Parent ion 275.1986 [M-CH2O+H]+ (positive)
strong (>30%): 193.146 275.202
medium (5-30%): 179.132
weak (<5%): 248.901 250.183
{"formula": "C15H24N6O", "precursor_ion": "C14H23N6+", "fragments": "193.146 C10H17N4+; 179.132 C9H15N4+", "groups": "secondary amine; pyrazole", "smiles": "CCn1nncc1CNCC1CCCOC1c1cnn(C)c1", "instrument": "Bruker timsTOF Pro 2", "collision_energy": "20 eV", "ccs": "159.2"}
